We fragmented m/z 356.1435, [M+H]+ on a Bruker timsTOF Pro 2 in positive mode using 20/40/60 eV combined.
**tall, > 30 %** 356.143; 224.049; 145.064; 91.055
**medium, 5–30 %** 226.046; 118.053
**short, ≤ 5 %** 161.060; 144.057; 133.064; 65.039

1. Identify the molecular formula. C19H21N3O2S
2. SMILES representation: CCC(Cc1ccccc1)Nc1ncnc2ccc(S(C)(=O)=O)cc12
